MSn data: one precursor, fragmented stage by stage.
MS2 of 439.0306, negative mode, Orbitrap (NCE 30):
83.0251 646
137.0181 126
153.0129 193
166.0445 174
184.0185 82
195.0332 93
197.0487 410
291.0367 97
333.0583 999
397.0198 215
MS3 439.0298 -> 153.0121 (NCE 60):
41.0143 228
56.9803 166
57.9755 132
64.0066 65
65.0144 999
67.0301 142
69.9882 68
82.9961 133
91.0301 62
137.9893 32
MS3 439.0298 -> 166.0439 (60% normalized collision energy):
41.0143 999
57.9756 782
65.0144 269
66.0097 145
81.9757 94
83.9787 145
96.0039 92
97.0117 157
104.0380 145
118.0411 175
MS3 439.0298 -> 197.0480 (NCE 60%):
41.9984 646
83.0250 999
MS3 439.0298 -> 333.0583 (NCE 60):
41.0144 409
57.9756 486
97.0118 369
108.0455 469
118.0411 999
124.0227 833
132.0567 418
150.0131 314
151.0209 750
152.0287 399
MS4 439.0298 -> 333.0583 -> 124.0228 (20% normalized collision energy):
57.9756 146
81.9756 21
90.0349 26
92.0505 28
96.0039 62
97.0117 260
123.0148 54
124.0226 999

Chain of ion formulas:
C17H16ClN4O4S2- -(C8H6N2O3S2)-> C9H10ClN2O-
1. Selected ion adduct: [M-H]-
2. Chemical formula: C17H17ClN4O4S2
3. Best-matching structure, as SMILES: Cc1nc(-c2cc(S(=O)(=O)NCC(=O)NCc3ccccc3Cl)c(C)s2)no1
4. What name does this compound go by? N-[(2-CHLOROPHENYL)METHYL]-2-[2-METHYL-5-(5-METHYL-1,2,4-OXADIAZOL-3-YL)THIOPHENE-3-SULFONAMIDO]ACETAMIDE
